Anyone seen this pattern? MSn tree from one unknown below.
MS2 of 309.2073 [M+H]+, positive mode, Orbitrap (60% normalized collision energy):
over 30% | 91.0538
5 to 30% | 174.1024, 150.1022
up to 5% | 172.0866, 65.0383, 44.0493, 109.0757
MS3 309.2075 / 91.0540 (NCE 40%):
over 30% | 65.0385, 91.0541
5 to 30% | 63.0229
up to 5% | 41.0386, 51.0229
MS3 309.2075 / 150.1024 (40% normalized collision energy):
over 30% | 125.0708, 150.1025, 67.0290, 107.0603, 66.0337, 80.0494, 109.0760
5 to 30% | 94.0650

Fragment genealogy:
C19H25N4+, minus C12H18N4 gives C7H7+
C19H25N4+, minus C11H13N gives C8H12N3+
1. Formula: C19H24N4
2. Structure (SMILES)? Cc1cc(C)nc(N2CC3CN(Cc4ccccc4)CC3C2)n1
